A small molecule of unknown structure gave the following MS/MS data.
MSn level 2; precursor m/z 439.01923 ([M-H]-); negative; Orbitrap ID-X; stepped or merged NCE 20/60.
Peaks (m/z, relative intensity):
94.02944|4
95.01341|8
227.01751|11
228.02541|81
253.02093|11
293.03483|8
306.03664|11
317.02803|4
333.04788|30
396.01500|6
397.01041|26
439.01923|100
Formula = C16H10F6N2O4S
Smiles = c1c(S(=O)(=O)Nc2cc(C(F)(F)F)cc(C(F)(F)F)c2)ccc2c1NC(=O)CO2
